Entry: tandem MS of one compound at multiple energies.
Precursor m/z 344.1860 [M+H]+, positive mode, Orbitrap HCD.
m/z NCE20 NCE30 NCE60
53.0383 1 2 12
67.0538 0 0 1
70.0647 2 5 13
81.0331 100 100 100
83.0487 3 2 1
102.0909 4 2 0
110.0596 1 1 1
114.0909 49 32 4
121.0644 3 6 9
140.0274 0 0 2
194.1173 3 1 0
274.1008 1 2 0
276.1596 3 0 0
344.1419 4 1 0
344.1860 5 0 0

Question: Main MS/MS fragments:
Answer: 114.0909 C6H12NO+; 81.0331 C5H5O+; 70.0647 C4H8N+; 53.0383 C4H5+
Question: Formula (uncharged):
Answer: C20H25NO4
Question: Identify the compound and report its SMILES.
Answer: COc1ccc(CCC(=O)N(Cc2ccco2)C2CCOCC2)cc1
